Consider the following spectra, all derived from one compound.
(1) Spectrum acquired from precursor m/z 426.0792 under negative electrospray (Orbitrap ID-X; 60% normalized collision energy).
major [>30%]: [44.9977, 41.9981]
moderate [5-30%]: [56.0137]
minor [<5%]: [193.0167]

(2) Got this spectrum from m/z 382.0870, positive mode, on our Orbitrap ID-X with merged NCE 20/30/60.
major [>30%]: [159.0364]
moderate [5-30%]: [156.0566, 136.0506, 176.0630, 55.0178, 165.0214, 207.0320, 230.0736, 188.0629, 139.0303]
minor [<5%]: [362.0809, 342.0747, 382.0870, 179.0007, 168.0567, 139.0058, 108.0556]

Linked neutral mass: 381.0810 from 426.0792 as [M+HCOO]-; 381.0797 from 382.0870 as [M+H]+
1. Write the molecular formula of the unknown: C16H14ClF2N5O2
2. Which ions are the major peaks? from the [M+HCOO]- precursor, 56.0137 C2H2NO-; 41.9981 CNO-
3. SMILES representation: C(=O)(NCCc1nc(-c2ccc(Cl)cc2)no1)c1cn(C)nc1C(F)F
